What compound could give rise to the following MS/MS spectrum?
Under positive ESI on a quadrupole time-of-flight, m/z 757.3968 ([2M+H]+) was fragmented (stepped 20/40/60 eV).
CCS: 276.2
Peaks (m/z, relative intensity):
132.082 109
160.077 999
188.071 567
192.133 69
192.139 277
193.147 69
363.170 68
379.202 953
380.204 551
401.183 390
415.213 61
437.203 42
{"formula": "C23H26N2O3", "groups": "amide; lactam; benzene ring; piperidine", "smiles": "Cc1ccc(OC2CCN(C(=O)CN3C(=O)CCc4ccccc43)CC2)cc1"}
